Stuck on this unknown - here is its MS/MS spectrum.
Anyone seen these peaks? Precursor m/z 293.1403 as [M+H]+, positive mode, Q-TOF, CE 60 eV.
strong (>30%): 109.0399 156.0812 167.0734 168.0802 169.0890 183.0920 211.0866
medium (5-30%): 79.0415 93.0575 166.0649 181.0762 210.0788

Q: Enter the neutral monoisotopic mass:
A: 292.1324
Q: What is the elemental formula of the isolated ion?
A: C17H17N4O+
Q: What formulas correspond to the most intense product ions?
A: 169.0890 C12H11N+; 168.0802 C12H10N+; 109.0399 C5H5N2O+
Q: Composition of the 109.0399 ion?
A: C5H5N2O+
Q: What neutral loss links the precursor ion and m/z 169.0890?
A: C5H6N3O
Q: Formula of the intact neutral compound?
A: C17H16N4O
Q: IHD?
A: 12
Q: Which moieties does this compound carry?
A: amide; benzene ring; pyridine; pyrazole
Q: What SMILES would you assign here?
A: c1(NC(=O)c2ccnn2C)ccc(Cc2ccncc2)cc1
